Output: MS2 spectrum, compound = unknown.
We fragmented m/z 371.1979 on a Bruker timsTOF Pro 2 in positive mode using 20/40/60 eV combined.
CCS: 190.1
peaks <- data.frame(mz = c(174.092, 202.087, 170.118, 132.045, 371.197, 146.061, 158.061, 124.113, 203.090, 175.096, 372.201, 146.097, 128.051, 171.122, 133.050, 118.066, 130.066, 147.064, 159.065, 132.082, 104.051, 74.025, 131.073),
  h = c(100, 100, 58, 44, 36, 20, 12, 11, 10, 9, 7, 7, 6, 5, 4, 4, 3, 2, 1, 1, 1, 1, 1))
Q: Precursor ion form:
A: [M+H]+
Q: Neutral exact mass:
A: 370.1893
Q: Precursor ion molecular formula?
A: C21H27N2O4+
Q: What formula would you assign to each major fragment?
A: 202.087 C12H12NO2+, 174.092 C11H12NO+, 170.118 C9H16NO2+
Q: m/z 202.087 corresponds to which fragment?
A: C12H12NO2+
Q: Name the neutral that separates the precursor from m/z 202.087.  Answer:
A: C9H15NO2
Q: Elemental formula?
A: C21H26N2O4
Q: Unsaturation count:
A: 10
Q: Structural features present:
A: carboxylic acid; amide; lactam; benzene ring; pyrrolidine
Q: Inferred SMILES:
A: O=C1Nc2ccccc2CC1CCC(=O)N1C(C(=O)O)CC2CCCCC21
Q: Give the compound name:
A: 1-[3-(2-oxo-1,2,3,4-tetrahydroquinolin-3-yl)propanoyl]-octahydro-1H-indole-2-carboxylic acid
